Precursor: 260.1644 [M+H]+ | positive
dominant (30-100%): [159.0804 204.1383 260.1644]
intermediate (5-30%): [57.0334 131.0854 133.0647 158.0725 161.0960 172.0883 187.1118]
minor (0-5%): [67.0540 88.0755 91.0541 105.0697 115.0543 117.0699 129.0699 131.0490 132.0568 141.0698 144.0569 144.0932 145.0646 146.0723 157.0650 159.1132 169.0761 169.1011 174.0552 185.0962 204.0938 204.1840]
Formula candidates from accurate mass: C16H21NO2 (-0.4 ppm), C11H22ClN5 (+2.9 ppm), C11H21F4NO (+4.6 ppm); 6 CHNOPSFCl formulas within 5 ppm. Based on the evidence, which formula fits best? C16H21NO2. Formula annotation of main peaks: 204.1383 C13H18NO+, 187.1118 C13H15O+, 159.0804 C11H11O+. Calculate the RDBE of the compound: 7. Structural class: Benzenoids / Indanes. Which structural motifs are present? amide, benzene ring. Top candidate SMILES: C1Cc2c(ccc3c2C(CCNC(=O)CC)CC3)O1. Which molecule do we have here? Ramelteon. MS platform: Orbitrap ID-X. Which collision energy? NCE 15/20/60 merged.
